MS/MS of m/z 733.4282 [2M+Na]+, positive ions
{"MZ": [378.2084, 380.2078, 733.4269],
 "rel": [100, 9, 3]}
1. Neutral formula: C19H33NO3S
2. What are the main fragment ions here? 378.2084 C19H33NNaO3S+
3. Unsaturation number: 4
4. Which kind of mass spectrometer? Bruker timsTOF Pro 2
5. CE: 20/40/60 eV combined
6. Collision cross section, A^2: 279.4
